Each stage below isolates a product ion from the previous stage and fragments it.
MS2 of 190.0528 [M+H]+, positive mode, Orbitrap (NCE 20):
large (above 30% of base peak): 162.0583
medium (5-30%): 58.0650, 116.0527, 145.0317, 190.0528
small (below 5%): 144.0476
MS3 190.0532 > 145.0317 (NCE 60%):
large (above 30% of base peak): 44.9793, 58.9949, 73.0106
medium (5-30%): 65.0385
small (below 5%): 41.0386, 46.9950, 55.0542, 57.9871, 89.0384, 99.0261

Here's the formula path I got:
C7H12NO3S+ -(CH3NO)-> C6H9O2S+
formula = C7H11NO3S
name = (3S)-6,6-dimethyl-5-oxothiomorpholine-3-carboxylic acid
smiles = CC1(C)SCC(C(=O)O)NC1=O
